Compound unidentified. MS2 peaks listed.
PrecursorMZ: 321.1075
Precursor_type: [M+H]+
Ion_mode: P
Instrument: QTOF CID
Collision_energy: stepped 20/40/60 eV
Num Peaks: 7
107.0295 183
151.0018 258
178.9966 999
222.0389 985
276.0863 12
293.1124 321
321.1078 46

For [M+H]+ the neutral molecule weighs 321.1075 - 1.0073 = 320.1002.
71 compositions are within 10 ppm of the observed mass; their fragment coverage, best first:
C16H17FN2O2S +2.3 ppm, 100%
C13H15F3N2O4 +5.7 ppm, 100%
C10H17ClN6O4 +0.8 ppm, 93%
C9H17N6O5P +1.3 ppm, 93%
C15H16N2O6 -1.9 ppm, 93%
The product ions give C16H17FN2O2S and C13H15F3N2O4 the same support; formula: C16H17FN2O2S (+2.3 ppm, RDBE 9).
Assign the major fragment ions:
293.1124 C15H18FN2OS+, loss of carbon monoxide (CO)
222.0389 C11H9FNOS+, loss of C5H9NO
178.9966 C9H4FOS+, loss of C7H14N2O
151.0018 C8H4FS+, loss of C8H14N2O2
Substructures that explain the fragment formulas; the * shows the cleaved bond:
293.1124 *NCCN(C(=O)c1cc2cc(F)ccc2s1)C(*)CCC
222.0389 *CCN(*)C(=O)c1cc2cc(F)ccc2s1
178.9966 *C(=O)c1cc2cc(F)ccc2s1
151.0018 *c1cc2cc(F)ccc2s1
Everything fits 4-(5-fluoro-1-benzothiophene-2-carbonyl)-3-propylpiperazin-2-one, C16H17FN2O2S, SMILES CCCC1C(=O)NCCN1C(=O)c1cc2cc(F)ccc2s1.
